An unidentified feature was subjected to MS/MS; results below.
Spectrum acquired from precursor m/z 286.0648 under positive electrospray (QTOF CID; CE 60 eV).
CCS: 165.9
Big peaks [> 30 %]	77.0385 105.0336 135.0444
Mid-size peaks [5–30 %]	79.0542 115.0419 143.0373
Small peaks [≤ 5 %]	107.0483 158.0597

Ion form [M+H]+; neutral M computed as 286.0648 - 1.0073 = 285.0575.
42 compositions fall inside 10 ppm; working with C14H11N3O2S (+1.1 ppm; RDBE 11).
So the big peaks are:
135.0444 C8H7O2+, loss of C6H5N3S; methylenedioxybenzyl or methoxybenzoyl
115.0419 C8H5N+, loss of C6H7N2O2S
105.0336 C7H5O+, loss of C7H7N3OS
79.0542 C6H7+, loss of C8H5N3O2S
77.0385 C6H5+, loss of C8H7N3O2S; phenyl
Structural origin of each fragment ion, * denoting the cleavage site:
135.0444 *Cc1ccc2c(c1)OCO2
Everything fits N-[(1,3-dioxaindan-5-yl)methyl]thieno[3,2-d]pyrimidin-4-amine, C14H11N3O2S, SMILES c1nc(NCc2ccc3c(c2)OCO3)c2sccc2n1.
